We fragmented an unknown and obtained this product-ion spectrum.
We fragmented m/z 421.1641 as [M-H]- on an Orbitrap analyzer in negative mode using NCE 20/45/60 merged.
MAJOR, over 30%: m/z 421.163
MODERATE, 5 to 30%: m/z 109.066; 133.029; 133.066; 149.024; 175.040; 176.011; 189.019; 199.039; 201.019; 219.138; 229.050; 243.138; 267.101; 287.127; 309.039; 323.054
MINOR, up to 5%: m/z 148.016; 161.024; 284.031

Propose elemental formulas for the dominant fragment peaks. 309.039 C17H9O6-, 284.031 C15H8O6-, 267.101 C17H15O3-. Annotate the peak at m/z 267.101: C17H15O3-. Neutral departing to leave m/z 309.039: C8H16. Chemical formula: C25H26O6. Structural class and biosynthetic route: Shikimates and Phenylpropanoids; Isoflavonoids. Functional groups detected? phenol; benzene ring; prenyl. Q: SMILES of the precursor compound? CC(C)=CCc1c(O)c(CC=C(C)C)c2occ(-c3ccc(O)cc3O)c(=O)c2c1O. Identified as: 8-prenylluteone.
